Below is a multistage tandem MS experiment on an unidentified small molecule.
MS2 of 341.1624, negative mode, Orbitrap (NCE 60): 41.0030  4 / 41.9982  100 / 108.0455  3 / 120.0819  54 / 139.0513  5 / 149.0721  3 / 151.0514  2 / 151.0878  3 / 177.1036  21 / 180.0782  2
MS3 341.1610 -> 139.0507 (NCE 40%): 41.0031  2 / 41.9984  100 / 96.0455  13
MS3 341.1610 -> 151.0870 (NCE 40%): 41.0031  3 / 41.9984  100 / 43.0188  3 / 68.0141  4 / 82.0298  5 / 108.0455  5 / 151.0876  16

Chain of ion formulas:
C18H21N4O3- -(C12H14N2O)-> C6H7N2O2-
C18H21N4O3- -(C10H10N2O2)-> C8H11N2O-
ADDUCT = [M-H]-
FORMULA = C18H22N4O3
SMILES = Cc1cc(C)cc(NC(=O)CN2CCC(c3cc(=O)[nH]c(=O)[nH]3)C2)c1
